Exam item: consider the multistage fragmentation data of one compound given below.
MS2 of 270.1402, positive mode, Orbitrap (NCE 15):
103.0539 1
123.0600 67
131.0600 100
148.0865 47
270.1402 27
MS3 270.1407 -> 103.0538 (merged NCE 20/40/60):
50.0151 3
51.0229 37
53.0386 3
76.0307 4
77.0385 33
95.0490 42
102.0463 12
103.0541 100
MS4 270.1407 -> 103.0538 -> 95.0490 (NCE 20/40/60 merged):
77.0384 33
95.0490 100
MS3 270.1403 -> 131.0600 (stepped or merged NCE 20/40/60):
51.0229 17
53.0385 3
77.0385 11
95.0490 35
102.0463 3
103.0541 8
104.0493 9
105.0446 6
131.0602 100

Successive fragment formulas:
C16H17FN3+ -(C8H10FN3)-> C8H7+
C16H17FN3+ -(C8H10FN)-> C8H7N2+
{"adduct": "[M+H]+", "formula": "C16H16FN3", "smiles": "CC(NCc1ccc2cn[nH]c2c1)c1ccccc1F"}
